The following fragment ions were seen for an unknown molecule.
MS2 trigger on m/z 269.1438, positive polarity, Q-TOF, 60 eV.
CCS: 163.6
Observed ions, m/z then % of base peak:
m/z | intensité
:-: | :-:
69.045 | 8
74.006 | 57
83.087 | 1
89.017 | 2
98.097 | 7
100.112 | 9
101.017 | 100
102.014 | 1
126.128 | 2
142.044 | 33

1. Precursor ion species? [M+H]+
2. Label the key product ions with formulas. 142.044 C5H8N3S+, 101.017 C3H5N2S+, 100.112 C6H14N+
3. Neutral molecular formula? C12H20N4OS
4. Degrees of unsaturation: 5
5. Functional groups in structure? amide, aniline nitrogen, piperidine
6. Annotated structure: Cc1nsc(NC(C)C(=O)N2CCCCC2C)n1
